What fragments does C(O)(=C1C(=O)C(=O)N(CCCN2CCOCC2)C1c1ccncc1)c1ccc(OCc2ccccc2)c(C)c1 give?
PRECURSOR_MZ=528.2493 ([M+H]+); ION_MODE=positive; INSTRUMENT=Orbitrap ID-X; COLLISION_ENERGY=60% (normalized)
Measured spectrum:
84.0445 3
91.0544 100
100.0759 6
119.0606 60
126.0916 12
128.1073 3
130.0290 4
144.0812 2
147.0920 39
187.0507 10
215.0823 7
225.0918 5
243.0771 28
261.0876 3
